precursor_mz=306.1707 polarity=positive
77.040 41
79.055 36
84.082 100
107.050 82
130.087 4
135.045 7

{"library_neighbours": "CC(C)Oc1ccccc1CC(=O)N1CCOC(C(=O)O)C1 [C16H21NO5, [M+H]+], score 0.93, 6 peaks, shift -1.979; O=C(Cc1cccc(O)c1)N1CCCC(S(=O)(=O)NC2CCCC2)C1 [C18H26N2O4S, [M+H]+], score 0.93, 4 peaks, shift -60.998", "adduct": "[M+H]+", "formula": "C17H23NO4", "rdbe": "7", "groups": "carboxylic acid; amide; benzene ring; piperidine", "smiles": "C(C)(C)Oc1ccccc1CC(=O)N1CCCCC1C(=O)O", "instrument": "Bruker timsTOF Pro 2", "collision_energy": "60 eV", "ccs": "172.2"}
